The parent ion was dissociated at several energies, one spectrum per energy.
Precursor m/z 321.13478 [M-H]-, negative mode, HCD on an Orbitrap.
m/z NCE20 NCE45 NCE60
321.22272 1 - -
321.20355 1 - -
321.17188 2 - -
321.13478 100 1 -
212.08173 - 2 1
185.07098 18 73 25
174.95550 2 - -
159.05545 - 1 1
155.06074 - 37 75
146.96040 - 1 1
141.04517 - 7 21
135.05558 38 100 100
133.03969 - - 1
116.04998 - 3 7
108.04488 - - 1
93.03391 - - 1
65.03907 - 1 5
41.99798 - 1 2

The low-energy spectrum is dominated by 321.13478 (C18H17N4O2-), the high-energy spectrum by 135.05558 (C7H7N2O-).
{"fragments": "185.07098 C11H9N2O-; 155.06074 C10H7N2-; 141.04517 C9H5N2-; 135.05558 C7H7N2O-", "formula": "C18H18N4O2", "smiles": "O=C(NCCn1cnc(C2CC2)cc1=O)c1ccc2cc[nH]c2c1"}
